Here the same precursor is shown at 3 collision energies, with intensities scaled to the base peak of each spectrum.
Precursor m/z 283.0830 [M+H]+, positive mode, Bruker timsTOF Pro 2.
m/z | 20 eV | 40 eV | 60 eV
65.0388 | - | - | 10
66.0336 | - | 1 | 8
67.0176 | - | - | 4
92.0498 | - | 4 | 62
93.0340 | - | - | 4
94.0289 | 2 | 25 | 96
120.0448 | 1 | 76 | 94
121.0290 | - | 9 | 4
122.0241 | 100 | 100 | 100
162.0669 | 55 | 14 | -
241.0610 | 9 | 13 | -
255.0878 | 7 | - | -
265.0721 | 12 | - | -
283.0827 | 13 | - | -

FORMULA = C14H10N4O3
SMILES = c1(C(=O)Nc2ccc(-c3nnco3)cc2)cccnc1O
